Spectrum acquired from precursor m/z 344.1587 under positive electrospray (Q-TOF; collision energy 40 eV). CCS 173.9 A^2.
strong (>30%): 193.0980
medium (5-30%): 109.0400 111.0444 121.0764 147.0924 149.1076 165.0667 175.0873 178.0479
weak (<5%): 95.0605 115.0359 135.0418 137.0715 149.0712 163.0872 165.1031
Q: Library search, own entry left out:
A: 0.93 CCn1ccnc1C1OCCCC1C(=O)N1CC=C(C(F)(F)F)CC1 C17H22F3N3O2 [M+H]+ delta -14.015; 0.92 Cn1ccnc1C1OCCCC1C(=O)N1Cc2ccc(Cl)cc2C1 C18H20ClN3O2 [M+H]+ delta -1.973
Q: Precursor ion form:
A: [M+H]+
Q: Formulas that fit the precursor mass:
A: C13H21F4N3O3 (-1.4 ppm), C16H20F3N3O2 (+1.9 ppm), C21H23ClFN (+3.3 ppm), C9H23FN7O4P (-5.5 ppm); 52 CHNOPSFCl formulas within 10 ppm
Q: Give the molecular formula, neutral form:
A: C16H20F3N3O2
Q: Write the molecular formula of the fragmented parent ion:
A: C16H21F3N3O2+
Q: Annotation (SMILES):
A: Cn1ccnc1C1OCCCC1C(=O)N1CC=C(C(F)(F)F)CC1
